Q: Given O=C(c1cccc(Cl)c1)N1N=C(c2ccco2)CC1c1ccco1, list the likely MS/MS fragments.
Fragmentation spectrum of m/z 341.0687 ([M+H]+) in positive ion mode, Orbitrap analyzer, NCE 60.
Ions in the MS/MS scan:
        mass        Abund
    138.9942        100.0
    139.0055         19.0
    129.0098         18.5
    130.0648          8.2
     65.0383          7.1
    103.0539          3.1
    120.0440          2.6
    157.0519          2.5
     94.0284          2.4
